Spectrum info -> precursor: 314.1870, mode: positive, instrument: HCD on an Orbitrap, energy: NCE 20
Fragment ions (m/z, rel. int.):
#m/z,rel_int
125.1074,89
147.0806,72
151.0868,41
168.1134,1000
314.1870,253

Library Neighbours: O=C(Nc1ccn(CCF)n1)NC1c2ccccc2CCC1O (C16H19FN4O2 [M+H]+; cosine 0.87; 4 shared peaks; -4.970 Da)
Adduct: [M+H]+
Formula: C18H23N3O2
Precursor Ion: C18H24N3O2+
Groups: amide, benzene ring, pyrazole
Smiles: CCn1nc(C)c(C(=O)NC2COc3c2ccc(C)c3C)c1C
